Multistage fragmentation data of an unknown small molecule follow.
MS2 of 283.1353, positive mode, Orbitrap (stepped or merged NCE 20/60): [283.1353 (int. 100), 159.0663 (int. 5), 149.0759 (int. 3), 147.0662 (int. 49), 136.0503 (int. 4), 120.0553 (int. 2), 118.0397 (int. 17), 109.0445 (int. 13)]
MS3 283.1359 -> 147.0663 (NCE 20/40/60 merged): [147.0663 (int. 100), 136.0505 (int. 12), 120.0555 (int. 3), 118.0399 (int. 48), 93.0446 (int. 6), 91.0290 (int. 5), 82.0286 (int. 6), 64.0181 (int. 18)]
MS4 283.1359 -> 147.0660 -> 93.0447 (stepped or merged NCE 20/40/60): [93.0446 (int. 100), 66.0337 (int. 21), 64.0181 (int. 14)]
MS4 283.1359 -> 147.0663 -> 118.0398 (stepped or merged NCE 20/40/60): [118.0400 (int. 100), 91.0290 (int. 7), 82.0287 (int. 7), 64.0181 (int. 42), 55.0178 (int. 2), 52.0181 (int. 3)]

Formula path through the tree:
C16H16FN4+ -(C9H9F)-> C7H7N4+ -(C2H2N2)-> C5H5N2+
C16H16FN4+ -(C9H9F)-> C7H7N4+ -(CH3N)-> C6H4N3+
adduct	[M+H]+
formula	C16H15FN4
smiles	Fc1ccccc1C1CCN(c2ncnc3[nH]ccc23)C1
